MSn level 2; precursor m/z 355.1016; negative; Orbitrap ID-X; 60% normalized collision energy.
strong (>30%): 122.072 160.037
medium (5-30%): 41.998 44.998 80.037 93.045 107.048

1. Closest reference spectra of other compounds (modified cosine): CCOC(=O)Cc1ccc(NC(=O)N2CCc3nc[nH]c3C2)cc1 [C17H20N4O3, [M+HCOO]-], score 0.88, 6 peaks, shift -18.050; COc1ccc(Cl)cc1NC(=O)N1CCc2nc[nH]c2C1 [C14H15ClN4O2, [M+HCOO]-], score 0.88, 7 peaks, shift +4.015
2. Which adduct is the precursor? [M+HCOO]-
3. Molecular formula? C14H13F3N4O
4. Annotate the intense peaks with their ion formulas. 160.037 C7H5F3N-, 122.072 C6H8N3-, 93.045 C5H5N2-
5. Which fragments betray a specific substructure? 41.998 = cyanate
6. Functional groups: urea, benzene ring, imidazole, trifluoromethyl
7. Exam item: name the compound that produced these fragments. N-[2-(TRIFLUOROMETHYL)PHENYL]-1H,4H,5H,6H,7H-IMIDAZO[4,5-C]PYRIDINE-5-CARBOXAMIDE
8. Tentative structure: O=C(Nc1ccccc1C(F)(F)F)N1CCc2nc[nH]c2C1
